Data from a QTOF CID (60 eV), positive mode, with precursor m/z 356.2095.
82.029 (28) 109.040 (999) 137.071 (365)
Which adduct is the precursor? [M+H]+. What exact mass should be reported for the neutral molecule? 355.2008. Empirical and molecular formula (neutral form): C19H25N5O2. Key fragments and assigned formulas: 137.071 C7H9N2O+; 109.040 C5H5N2O+. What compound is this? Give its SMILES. CCn1ncc(C(=O)N2CC3CCCC3(c3nnc(C4CC4)o3)C2)c1C.
